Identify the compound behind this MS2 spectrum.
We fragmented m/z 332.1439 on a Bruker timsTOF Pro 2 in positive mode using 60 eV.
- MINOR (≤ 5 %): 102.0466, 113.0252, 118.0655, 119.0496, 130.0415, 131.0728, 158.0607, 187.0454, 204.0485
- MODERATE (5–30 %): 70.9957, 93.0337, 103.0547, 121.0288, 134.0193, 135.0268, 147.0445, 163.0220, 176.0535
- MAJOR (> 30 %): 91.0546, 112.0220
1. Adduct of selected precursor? [M+H]+
2. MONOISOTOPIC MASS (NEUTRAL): 331.1354
3. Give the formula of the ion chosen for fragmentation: C17H22N3O2S+
4. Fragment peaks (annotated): 204.0485 C11H10NOS+, 176.0535 C10H10NS+, 158.0607 C10H8NO+, 147.0445 C9H7O2+, 121.0288 C7H5O2+, 112.0220 C5H6NS+, 93.0337 C6H5O+, 91.0546 C7H7+
5. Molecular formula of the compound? C17H21N3O2S
6. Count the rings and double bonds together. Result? 9
7. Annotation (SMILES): Cc1nc(COc2cccc(C(=O)N3CCCC(N)C3)c2)cs1
